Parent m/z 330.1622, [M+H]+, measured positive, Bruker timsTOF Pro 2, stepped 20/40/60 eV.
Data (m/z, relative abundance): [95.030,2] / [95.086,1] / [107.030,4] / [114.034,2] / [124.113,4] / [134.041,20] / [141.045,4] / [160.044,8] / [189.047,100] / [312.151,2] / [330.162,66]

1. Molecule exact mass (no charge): 329.1540
2. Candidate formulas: C18H20FN3O2 (+2.9 ppm), C9H24ClN7O4 (-8.8 ppm), C16H28NO2PS (-8.9 ppm); 41 CHNOPSFCl formulas within 10 ppm
3. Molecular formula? C18H20FN3O2
4. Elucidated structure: c1cc(F)cc(-n2ccc(C(=O)N3CC4CCCC4(CO)C3)n2)c1
